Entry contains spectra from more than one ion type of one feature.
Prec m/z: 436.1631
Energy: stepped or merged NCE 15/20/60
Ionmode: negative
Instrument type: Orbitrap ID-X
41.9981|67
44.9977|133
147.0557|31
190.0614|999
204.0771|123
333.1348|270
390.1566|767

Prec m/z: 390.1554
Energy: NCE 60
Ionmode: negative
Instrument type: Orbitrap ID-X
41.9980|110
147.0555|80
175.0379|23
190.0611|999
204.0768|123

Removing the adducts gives 391.1649 from 436.1631 as [M+HCOO]-, 391.1627 from 390.1554 as [M-H]-.
formula	C21H21N5O3
fragments	from the [M-H]- precursor, 204.0768 C10H10N3O2-; 190.0611 C9H8N3O2-; 41.9980 CNO-
smiles	Cn1c(=O)c2c(C(=O)NCCc3c[nH]c4ccccc34)cc(C)nc2n(C)c1=O
name	N-[2-(1H-INDOL-3-YL)ETHYL]-1,3,7-TRIMETHYL-2,4-DIOXO-1H,2H,3H,4H-PYRIDO[2,3-D]PYRIMIDINE-5-CARBOXAMIDE
